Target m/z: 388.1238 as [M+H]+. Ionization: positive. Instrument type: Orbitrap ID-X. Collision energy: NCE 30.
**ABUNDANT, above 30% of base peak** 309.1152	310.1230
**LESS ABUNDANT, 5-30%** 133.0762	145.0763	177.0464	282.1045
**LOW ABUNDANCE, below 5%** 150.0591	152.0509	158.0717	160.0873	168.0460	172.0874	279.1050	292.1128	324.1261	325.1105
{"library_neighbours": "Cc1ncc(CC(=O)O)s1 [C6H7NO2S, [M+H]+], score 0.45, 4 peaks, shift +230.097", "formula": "C18H18FN5O2S", "fragments": "310.1230 C17H15FN4O+, 309.1152 C17H14FN4O+", "name": "Atuveciclib", "smiles": "COc1cc(F)ccc1-c1ncnc(Nc2cccc(CS(C)(=N)=O)c2)n1"}
